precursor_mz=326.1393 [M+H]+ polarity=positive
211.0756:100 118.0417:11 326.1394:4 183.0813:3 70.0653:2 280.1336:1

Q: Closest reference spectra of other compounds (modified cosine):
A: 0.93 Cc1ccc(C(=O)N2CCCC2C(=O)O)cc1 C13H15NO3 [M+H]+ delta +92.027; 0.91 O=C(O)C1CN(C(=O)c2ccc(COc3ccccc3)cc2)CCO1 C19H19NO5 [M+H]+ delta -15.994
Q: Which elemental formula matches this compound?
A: C19H19NO4
Q: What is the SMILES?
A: O=C(O)C1CCCN1C(=O)c1ccc(COc2ccccc2)cc1
Q: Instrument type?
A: Bruker timsTOF Pro 2
Q: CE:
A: 20 eV
Q: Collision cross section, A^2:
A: 184.6
